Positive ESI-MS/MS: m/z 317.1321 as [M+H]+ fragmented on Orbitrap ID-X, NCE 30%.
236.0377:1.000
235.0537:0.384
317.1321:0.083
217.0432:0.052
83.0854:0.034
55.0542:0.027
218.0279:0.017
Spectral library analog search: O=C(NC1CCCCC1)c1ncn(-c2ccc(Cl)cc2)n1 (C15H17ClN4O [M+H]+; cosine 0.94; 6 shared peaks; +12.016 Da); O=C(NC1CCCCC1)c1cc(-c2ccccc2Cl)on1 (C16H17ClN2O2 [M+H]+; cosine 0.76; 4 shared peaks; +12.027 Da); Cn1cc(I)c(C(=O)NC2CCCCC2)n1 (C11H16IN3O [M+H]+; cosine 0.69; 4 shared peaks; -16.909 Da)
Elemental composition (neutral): C17H20N2O2S
Please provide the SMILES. COc1ccccc1-c1nc(C(=O)NC2CCCCC2)cs1
Which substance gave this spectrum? N-cyclohexyl-2-(2-methoxyphenyl)-1,3-thiazole-4-carboxamide
